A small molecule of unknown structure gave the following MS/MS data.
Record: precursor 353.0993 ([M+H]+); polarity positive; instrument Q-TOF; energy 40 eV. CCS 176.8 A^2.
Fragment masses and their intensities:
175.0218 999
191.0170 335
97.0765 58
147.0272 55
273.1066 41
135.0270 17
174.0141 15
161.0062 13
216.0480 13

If [M+H]+ is correct, the neutral compound is 353.0993 - 1.0073 = 352.0920 Da.
120 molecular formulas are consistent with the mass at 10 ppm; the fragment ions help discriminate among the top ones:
C12H17FN2O9 +0.6 ppm, 100%
C14H14F2N6OS +0.7 ppm, 100%
C16H20N2O3S2 +1.4 ppm, 100%
C13H13FN6O5 -3.2 ppm, 100%
The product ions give C16H20N2O3S2 and C12H17FN2O9 the same support; formula: C16H20N2O3S2 (+1.4 ppm, RDBE 8).
Assigned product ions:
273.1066 C15H17N2OS+, loss of CH4O2S
175.0218 C10H7OS+, loss of C6H14N2O2S
147.0272 C9H7S+, loss of C7H14N2O3S
97.0765 C5H9N2+, loss of C11H12O3S2
Proposed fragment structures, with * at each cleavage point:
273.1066 *Cc1c(C(=O)N2CCNC(C)C2)sc2ccccc12
175.0218 *Cc1c(C(*)=O)sc2ccccc12
147.0272 *Cc1c(*)sc2ccccc12
97.0765 *N1CCNC(C)C1
Thus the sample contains 1-[3-(methanesulfonylmethyl)-1-benzothiophene-2-carbonyl]-3-methylpiperazine (C16H20N2O3S2), drawn as CC1CN(C(=O)c2sc3ccccc3c2CS(C)(=O)=O)CCN1.
